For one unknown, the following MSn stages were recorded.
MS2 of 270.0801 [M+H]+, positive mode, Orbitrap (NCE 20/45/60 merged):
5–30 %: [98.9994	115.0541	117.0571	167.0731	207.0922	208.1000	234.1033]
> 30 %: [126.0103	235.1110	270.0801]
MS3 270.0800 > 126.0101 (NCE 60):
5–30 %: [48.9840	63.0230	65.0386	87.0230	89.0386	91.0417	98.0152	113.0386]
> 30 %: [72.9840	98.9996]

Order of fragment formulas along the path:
C15H13ClN3+ -(C9H8N2)-> C6H5ClN+
formula: C15H12ClN3
smiles: Clc1ccc(Nc2cccc(-c3cn[nH]c3)c2)cc1
name: GKI-1
